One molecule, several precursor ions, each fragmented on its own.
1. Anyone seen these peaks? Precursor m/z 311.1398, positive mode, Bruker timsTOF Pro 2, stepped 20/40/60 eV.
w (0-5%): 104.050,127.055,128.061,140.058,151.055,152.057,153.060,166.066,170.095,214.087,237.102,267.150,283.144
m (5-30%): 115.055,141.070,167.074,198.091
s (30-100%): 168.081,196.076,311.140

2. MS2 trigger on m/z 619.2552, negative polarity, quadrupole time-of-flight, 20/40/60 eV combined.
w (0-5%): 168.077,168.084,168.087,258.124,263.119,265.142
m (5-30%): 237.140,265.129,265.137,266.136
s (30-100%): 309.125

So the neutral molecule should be 310.1325 from 311.1398 as [M+H]+, 310.1312 from 619.2552 as [2M-H]-.
FORMULA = C18H18N2O3
FRAGMENTS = from the [2M-H]- precursor, 309.125 C18H17N2O3-, 265.137 C17H17N2O-, 263.119 C17H15N2O-, 237.140 C16H17N2-
NAME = 1-(2-methyl-6-phenylpyridine-3-carbonyl)pyrrolidine-2-carboxylic acid
SMILES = N1(C(=O)c2ccc(-c3ccccc3)nc2C)CCCC1C(=O)O
